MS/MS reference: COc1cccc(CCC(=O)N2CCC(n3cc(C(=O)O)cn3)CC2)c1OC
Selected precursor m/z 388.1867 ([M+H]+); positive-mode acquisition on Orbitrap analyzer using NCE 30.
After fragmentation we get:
56.0495(2)|84.0807(48)|136.0520(7)|151.0753(96)|165.0911(31)|178.0977(8)|193.0861(13)|196.1081(100)|370.1760(4)
